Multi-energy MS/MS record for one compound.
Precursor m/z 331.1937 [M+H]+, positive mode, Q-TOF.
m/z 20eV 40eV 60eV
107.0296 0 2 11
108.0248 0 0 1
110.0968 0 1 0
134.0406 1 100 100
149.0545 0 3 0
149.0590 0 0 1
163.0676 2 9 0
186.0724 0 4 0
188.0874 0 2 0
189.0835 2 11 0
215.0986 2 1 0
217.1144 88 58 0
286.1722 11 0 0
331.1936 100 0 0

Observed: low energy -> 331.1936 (C18H24FN4O+) base peak; high energy -> 134.0406 (C8H5FN+) base peak.
{"formula": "C18H23FN4O", "smiles": "N#Cc1cc(F)ccc1CN1CCC(N2CCCC2C(N)=O)CC1"}
